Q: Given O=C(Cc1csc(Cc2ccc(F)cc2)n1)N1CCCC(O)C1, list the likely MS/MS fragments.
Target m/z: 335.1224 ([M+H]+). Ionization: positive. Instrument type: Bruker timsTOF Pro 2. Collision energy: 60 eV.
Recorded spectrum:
peaks = [(109.045, 100, "C7H6F+"), (84.081, 19, "C5H10N+"), (206.044, 7, "C11H9FNS+"), (83.029, 4), (102.092, 2, "C5H12NO+"), (70.995, 2)]
